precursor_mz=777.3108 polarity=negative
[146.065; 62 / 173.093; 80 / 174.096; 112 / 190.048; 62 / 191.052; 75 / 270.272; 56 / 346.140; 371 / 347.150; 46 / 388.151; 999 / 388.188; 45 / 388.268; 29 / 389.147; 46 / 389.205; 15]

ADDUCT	[2M-H]-
FORMULA	C19H23N3O6
RDBE	10
SMILES	CC(=O)N(CC(=O)O)CC1CN(C(=O)CN2Cc3ccccc3C2=O)CCO1
INSTRUMENT	Bruker timsTOF Pro 2
COLLISION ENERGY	20/40/60 eV combined
CCS	270.9
